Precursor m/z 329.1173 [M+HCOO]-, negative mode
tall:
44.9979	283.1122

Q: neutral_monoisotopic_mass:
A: 284.1195
Q: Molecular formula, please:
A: C13H20N2O3S
Q: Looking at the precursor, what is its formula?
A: C14H21N2O5S-
Q: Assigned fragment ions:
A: 283.1122 C13H19N2O3S-
Q: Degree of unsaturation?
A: 5
Q: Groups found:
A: amide, sulfone
Q: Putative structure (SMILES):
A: Cc1[nH]ccc1C(=O)N1CCCC(S(C)(=O)=O)CC1
Q: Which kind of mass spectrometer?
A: Orbitrap ID-X
Q: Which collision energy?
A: NCE 15%
